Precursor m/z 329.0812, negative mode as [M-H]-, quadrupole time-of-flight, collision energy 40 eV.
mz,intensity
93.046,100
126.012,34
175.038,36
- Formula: C16H15ClN4O2
- Assign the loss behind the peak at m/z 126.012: C10H9N3O2
- SMILES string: O=C(Nc1ccncc1)NC1CCN(c2ccccc2Cl)C1=O
